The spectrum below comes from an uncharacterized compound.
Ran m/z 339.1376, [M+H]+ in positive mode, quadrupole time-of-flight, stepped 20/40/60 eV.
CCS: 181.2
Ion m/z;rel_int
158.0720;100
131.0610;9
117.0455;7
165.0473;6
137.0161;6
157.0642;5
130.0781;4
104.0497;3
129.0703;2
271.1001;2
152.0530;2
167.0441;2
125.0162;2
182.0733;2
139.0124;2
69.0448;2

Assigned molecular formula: C19H19ClN4. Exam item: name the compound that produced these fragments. {[1-(4-chlorophenyl)cyclopropyl]methyl}[(1H-imidazol-2-yl)(pyridin-3-yl)methyl]amine. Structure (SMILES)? Clc1ccc(C2(CNC(c3cccnc3)c3ncc[nH]3)CC2)cc1.
